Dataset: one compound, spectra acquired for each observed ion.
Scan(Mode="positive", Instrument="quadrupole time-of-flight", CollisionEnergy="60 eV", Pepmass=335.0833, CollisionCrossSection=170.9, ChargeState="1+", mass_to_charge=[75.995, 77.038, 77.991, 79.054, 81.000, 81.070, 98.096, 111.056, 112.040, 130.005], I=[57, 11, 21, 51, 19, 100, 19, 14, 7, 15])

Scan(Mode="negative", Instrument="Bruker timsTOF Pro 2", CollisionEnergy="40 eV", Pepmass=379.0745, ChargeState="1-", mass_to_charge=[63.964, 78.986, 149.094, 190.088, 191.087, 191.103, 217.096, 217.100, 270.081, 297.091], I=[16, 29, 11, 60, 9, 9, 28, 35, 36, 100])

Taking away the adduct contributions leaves 334.0760 from 335.0833 as [M+H]+, 334.0763 from 379.0745 as [M+HCOO]-.
Which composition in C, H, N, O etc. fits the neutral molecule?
C13H19ClN2O4S
Assign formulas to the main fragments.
from the [M+H]+ precursor, 98.096 C6H12N+, 81.070 C6H9+, 81.000 CH5O2S+, 79.054 C6H7+, 75.995 C2H3ClN+
Name:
2-(5-chloro-3-methyl-1,2-oxazol-4-yl)-N-(3-methanesulfonylcyclohexyl)acetamide
Structure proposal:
Cc1noc(Cl)c1CC(=O)NC1CCCC(S(C)(=O)=O)C1
